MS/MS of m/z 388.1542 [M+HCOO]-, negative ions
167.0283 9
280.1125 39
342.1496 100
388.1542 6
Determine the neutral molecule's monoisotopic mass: 343.1566
Formula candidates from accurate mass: C15H25N3O4S (-1.7 ppm), C13H19F2N7O2 (-2.4 ppm), C19H17N7 (+4.2 ppm); 50 CHNOPSFCl formulas within 10 ppm
Top-ranked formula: C15H25N3O4S
Identify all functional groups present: alcohol; urea; thiazole
What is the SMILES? Cc1csc(C(C)NC(=O)NCC2(OCCO)CCOCC2)n1
MS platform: Bruker timsTOF Pro 2
CE: 20 eV
CCS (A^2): 194.5
